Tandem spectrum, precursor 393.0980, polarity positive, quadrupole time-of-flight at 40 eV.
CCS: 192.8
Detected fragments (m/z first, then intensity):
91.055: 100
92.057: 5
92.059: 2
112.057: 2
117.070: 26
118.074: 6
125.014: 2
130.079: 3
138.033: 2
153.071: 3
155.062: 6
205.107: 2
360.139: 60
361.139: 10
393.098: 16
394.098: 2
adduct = [M+Na]+
formula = C20H19ClN2O3
name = 2-{3-[(2-chlorophenyl)methoxy]-2-hydroxypropyl}-6-phenyl-2,3-dihydropyridazin-3-one
smiles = O=c1ccc(-c2ccccc2)nn1CC(O)COCc1ccccc1Cl
